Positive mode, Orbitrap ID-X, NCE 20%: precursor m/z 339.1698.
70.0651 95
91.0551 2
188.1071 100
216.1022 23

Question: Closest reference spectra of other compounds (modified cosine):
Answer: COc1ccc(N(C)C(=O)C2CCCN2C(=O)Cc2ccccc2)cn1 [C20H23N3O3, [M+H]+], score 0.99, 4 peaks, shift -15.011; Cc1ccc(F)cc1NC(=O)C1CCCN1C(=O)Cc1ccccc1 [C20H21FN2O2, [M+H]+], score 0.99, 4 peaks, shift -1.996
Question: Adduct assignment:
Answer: [M+H]+
Question: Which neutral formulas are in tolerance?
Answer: C18H24F2N2S (-0.9 ppm), C20H22N2O3 (-1.5 ppm), C13H28ClN4O2P (-3.9 ppm); 24 CHNOPSFCl formulas within 5 ppm
Question: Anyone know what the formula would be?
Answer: C20H22N2O3
Question: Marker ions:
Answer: 70.0651 = pyrrolinium (proline/pyrrolidine immonium)
Question: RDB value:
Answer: 11
Question: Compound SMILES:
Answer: Cc1ccc(NC(=O)C2CCCN2C(=O)Cc2ccccc2)c(O)c1
